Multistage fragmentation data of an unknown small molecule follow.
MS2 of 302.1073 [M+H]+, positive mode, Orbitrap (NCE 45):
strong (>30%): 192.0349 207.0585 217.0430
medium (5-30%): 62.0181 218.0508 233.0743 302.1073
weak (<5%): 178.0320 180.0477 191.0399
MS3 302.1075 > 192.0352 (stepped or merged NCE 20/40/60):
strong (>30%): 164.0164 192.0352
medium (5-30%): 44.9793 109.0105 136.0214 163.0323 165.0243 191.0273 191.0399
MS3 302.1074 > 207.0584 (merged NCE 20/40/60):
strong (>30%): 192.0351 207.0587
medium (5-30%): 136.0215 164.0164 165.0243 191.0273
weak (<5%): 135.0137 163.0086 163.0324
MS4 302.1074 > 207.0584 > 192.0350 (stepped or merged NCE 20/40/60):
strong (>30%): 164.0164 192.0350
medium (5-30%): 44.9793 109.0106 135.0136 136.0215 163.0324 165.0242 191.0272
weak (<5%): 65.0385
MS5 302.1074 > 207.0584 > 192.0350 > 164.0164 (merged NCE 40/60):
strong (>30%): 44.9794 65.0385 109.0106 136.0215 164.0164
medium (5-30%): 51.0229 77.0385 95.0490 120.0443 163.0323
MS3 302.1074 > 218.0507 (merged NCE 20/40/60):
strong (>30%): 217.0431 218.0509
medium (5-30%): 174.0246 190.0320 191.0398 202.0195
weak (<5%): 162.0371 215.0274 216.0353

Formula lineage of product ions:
C14H16N5OS+ -(C5H8N3)-> C9H8N2OS+
C14H16N5OS+ -(C4H5N3)-> C10H11N2OS+ -(CH3)-> C9H8N2OS+ -(CH2N)-> C8H6NOS+
{"formula": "C14H15N5OS", "smiles": "COc1ccc(C)c2sc(N3CC(n4nccn4)C3)nc12"}
